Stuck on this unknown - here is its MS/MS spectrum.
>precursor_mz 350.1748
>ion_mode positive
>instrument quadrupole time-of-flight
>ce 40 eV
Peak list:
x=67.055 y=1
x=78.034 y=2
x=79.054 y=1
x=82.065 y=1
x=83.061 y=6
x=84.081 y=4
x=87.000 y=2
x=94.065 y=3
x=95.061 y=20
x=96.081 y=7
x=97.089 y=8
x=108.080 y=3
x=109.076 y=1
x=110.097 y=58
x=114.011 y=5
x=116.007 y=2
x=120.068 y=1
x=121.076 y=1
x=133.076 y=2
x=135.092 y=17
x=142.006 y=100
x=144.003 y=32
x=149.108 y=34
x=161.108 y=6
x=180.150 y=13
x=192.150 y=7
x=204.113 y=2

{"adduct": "[M+H]+", "neutral_mass": "349.1669", "precursor_ion": "C17H25ClN5O+", "fragments": "192.150 C11H18N3+; 180.150 C10H18N3+; 149.108 C9H13N2+; 142.006 C6H5ClNO+; 135.092 C8H11N2+; 110.097 C7H12N+; 97.089 C6H11N+; 95.061 C5H7N2+", "formula": "C17H24ClN5O", "rdbe": "8", "groups": "amide; tertiary amine; piperidine; pyrazole; aryl chloride", "smiles": "C1(c2ccnn2C)C(CNC(=O)c2cc(Cl)cn2C)CCCN1C"}
